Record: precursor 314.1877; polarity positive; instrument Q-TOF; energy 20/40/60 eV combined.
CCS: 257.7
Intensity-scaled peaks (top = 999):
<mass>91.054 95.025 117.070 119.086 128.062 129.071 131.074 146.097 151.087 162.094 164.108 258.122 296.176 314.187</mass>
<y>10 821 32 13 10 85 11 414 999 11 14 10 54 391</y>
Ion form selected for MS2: [M+H]+. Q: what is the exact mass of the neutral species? 313.1790. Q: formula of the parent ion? C18H24N3O2+. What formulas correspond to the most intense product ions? 296.176 C18H22N3O+; 151.087 C8H11N2O+; 146.097 C10H12N+; 129.071 C10H9+; 117.070 C9H9+; 95.025 C4H3N2O+. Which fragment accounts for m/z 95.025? C4H3N2O+. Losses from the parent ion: H2O (water) to 296.176. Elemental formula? C18H23N3O2. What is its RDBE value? 9. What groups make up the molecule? amide; alcohol; benzene ring; pyrazole. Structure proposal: N1(C(=O)c2cnn(CC(C)C)c2)CCc2ccccc2C1CO.
